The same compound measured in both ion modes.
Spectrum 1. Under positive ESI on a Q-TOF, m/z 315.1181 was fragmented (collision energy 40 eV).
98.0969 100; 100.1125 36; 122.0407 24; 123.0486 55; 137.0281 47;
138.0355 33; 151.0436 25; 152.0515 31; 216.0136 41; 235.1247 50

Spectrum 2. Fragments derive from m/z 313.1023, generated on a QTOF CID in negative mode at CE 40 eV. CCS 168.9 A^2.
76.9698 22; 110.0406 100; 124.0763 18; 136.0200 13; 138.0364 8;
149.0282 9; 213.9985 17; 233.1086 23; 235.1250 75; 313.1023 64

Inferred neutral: 314.1108 from 315.1181 as [M+H]+, 314.1096 from 313.1023 as [M-H]-
FORMULA	C14H19FN2O3S
FRAGMENTS	from the [M-H]- precursor, 235.1250 C13H16FN2O-, 233.1086 C13H14FN2O-, 124.0763 C7H10NO-, 110.0406 C6H5FN-, 76.9698 CHO2S-
SMILES	CC1CCCN(C(=O)c2cc(F)ccc2NS(C)(=O)=O)C1
